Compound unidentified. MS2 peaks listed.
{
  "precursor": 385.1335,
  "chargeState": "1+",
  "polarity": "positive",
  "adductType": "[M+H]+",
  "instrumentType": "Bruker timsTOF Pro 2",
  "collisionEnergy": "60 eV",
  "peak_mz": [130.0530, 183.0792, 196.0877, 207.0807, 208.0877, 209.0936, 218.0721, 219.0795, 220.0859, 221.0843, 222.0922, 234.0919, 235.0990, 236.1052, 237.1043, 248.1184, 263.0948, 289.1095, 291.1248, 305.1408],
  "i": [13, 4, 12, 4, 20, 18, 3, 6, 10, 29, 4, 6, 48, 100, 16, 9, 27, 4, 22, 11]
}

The [M+H]+ assignment implies a neutral mass of 385.1335 - 1.0073 = 384.1262 Da.
132 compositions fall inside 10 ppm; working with C19H20N4O3S (+1.6 ppm; RDBE 12).
Which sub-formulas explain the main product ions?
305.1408 C18H17N4O+, loss of CH4O2S
291.1248 C17H15N4O+, loss of C2H6O2S
235.0990 C14H11N4+, loss of C5H10O3S
220.0859 C14H10N3+, loss of C5H11NO3S
130.0530 C8H6N2+, loss of C11H15N2O3S
Solution: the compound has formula C19H20N4O3S and SMILES CC(C)C(=O)Nc1ccc(Nc2ncnc3ccc(S(C)(=O)=O)cc23)cc1.
